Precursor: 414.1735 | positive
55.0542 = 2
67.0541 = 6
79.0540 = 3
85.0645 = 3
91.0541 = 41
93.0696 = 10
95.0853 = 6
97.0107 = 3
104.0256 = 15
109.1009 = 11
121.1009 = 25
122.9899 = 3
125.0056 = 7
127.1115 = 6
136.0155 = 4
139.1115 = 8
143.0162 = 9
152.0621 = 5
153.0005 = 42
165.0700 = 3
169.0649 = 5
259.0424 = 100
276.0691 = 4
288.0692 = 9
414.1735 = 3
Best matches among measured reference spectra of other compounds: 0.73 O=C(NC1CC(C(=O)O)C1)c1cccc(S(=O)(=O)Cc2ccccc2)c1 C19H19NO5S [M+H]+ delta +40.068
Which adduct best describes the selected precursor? [M+H]+
What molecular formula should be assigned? C23H27NO4S
Is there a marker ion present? 91.0541 = benzyl/tropylium
Give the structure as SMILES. CC1(CNC(=O)c2cccc(S(=O)(=O)Cc3ccccc3)c2)CCOC1C1CC1
Instrument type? Orbitrap ID-X
Which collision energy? stepped or merged NCE 20/30/60
